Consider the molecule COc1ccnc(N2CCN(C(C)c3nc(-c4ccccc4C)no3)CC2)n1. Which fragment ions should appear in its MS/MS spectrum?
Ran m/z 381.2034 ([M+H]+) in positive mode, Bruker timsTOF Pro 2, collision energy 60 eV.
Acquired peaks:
S, 30-100%: [152.082, 178.098]
M, 5-30%: [95.061, 96.045, 109.040, 124.087, 138.067, 150.103, 163.074]
W, 0-5%: [83.060, 135.043, 137.071]
Collision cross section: 185.9
